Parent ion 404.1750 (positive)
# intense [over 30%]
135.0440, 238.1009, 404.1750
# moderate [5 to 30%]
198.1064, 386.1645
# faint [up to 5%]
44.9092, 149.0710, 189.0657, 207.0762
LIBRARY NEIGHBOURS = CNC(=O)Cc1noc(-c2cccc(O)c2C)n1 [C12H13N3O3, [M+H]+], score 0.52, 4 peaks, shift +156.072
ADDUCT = [M+H]+
FORMULA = C19H25N5O3S
FRAGMENTS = 386.1645 C19H24N5O2S+, 238.1009 C11H16N3OS+, 198.1064 C9H16N3S+, 189.0657 C10H9N2O2+, 135.0440 C8H7O2+
DIAGNOSTIC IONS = 135.0440 = methylenedioxybenzyl or methoxybenzoyl
RDBE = 10
GROUPS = amide; methoxy; thioether; benzene ring
NAME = 2-[(5-cyclohexyl-4-methyl-4H-1,2,4-triazol-3-yl)sulfanyl]-N'-(4-methoxybenzoyl)acetohydrazide
SMILES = COc1ccc(C(=O)NNC(=O)CSc2nnc(C3CCCCC3)n2C)cc1
INSTRUMENT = Orbitrap ID-X
COLLISION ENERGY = 20% (normalized)
